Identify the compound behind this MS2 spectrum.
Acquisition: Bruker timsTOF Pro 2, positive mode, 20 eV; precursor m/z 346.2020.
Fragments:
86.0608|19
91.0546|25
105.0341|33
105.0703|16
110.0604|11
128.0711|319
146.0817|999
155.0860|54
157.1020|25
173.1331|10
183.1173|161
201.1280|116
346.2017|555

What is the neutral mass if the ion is [M+H]+? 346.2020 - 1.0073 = 345.1947 Da.
My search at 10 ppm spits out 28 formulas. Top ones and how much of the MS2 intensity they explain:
C17H28FNO5 -1.2 ppm, 78%
C20H27NO4 +2.1 ppm, 100%
C14H28N5O3P +5.1 ppm, 80%
C13H24FN7O3 +6.5 ppm, 96%
C17H31NO4S -7.7 ppm, 78%
Final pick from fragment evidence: C20H27NO4, at +2.1 ppm, RDBE 8.
Working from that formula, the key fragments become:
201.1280 C14H17O+, loss of C6H11NO3
183.1173 C14H15+, loss of C6H13NO4
155.0860 C12H11+, loss of C8H17NO4
146.0817 C6H12NO3+, loss of C14H16O
128.0711 C6H10NO2+, loss of C14H18O2
105.0341 C7H5O+, loss of C13H23NO3
The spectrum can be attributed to 2-{4-[2-(4-phenylcyclohexyl)acetyl]morpholin-2-yl}acetic acid, C20H27NO4, O=C(O)CC1CN(C(=O)CC2CCC(c3ccccc3)CC2)CCO1.
